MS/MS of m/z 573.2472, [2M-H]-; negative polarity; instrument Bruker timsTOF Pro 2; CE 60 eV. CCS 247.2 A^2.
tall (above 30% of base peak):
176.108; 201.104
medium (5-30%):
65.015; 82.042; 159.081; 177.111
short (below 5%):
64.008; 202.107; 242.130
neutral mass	287.1270
precursor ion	C30H33N6O6-
fragments	176.108 C11H14NO-, 159.081 C11H11O-, 82.042 C3H4N3-, 65.015 C3HN2-
formula	C15H17N3O3
rdbe	9
groups	carboxylic acid, amide, benzene ring, pyrazole
smiles	[nH]1nc(C(=O)O)cc1NC(=O)CC(C)c1ccccc1C
